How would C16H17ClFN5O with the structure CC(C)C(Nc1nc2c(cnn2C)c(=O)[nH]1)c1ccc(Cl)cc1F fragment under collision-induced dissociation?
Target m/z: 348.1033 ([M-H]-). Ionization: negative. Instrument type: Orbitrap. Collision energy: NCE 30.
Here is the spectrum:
x = [285.0417, 328.0966, 305.0481, 218.1042, 128.9909, 259.0387, 249.0649, 348.1030]
h = [100, 50, 21, 18, 3, 3, 2, 2]
assignment = ["C13H8ClN5O-", "C16H15ClN5O-", "C13H9ClFN5O-", "C10H12N5O-", "C6H3ClF-", "", "C13H7N5O-", "C16H16ClFN5O-"]
